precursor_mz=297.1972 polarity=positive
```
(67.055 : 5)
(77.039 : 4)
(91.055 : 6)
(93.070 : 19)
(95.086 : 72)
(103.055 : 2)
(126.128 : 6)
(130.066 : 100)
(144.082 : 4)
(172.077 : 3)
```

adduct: [M+H]+
neutral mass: 296.1889
formula: C19H24N2O
rdbe: 9
smiles: c12cc[nH]c1ccc(CCC(=O)N(C)C(C1CC1)C1CC1)c2
instrument: Bruker timsTOF Pro 2
collision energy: 40 eV
ccs: 174.1
